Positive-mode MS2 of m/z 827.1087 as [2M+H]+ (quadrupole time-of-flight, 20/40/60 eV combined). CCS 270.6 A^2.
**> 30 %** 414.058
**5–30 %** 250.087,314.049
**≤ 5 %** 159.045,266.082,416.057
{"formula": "C19H15N3O4S2", "fragments": "250.087 C16H12NO2+", "smiles": "Cc1c(C(=O)Nc2ccc(S(=O)(=O)Nc3nccs3)cc2)oc2ccccc12"}
